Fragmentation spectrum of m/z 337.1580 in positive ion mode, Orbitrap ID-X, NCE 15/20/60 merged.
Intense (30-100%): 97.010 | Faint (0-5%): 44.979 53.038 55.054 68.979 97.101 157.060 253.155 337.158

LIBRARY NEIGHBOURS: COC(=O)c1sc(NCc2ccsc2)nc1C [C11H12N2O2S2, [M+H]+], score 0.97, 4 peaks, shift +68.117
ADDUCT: [M+H]+
CANDIDATE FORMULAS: C17H24N2O3S (-0.1 ppm), C16H26ClFO4 (+1.1 ppm), C15H26FO5P (+1.6 ppm), C7H20ClF3N10 (-1.7 ppm), C14H22F2N2O5 (+3.1 ppm); 24 CHNOPSFCl formulas within 5 ppm
FORMULA: C17H24N2O3S
FRAGMENTS: 97.010 C5H5S+
SMILES: CC1CCCCC1NC(=O)C1COCC(=O)N1Cc1cccs1
